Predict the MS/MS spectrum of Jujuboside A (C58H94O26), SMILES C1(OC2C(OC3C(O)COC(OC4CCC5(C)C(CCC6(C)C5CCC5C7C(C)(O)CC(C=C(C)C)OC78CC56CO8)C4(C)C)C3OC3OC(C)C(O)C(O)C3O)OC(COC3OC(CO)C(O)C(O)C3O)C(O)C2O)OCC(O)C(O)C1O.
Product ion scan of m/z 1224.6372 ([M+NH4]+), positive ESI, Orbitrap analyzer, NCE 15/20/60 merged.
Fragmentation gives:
strong (>30%): 455.3538 [C30H47O3+] 295.1032 279.1083 129.0545 [C6H9O3+] 97.0281 [C5H5O2+] 85.0281 [C4H5O2+]
medium (5-30%): 309.1187 273.0974 225.0756 147.0651 [C6H11O4+] 123.1170 115.0389 [C5H7O3+] 111.0437 [C6H7O2+] 83.0488 [C5H7O+] 71.0489 [C4H7O+] 69.0331 [C4H5O+]
